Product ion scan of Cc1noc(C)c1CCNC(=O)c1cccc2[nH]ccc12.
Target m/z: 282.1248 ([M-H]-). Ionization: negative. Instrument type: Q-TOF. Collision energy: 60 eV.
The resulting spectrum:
115.0405 13
115.0439 20
116.0505 100
129.0583 40
171.0577 33
Ion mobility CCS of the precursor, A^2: 170.2
